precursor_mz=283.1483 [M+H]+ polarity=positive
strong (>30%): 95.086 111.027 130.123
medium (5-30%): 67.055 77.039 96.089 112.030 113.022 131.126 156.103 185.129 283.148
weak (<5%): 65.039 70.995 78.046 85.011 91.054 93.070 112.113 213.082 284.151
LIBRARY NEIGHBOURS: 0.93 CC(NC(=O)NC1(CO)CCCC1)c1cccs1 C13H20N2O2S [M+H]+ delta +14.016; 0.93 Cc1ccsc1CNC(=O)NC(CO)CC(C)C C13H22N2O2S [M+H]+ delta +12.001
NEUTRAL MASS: 282.1402
CANDIDATE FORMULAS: C12H16F2N6 (+2.0 ppm), C14H22N2O2S (+2.9 ppm), C16H23ClO2 (+8.4 ppm), C9H20F2N6S (-9.9 ppm); 22 CHNOPSFCl formulas within 10 ppm
FORMULA: C14H22N2O2S
FRAGMENTS: 185.129 C9H17N2O2+, 130.123 C7H16NO+, 111.027 C6H7S+, 95.086 C7H11+, 67.055 C5H7+
SMILES: Cc1ccsc1CNC(=O)NC1CCCCC1CO
INSTRUMENT: Bruker timsTOF Pro 2
COLLISION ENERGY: stepped 20/40/60 eV
CCS: 164.7
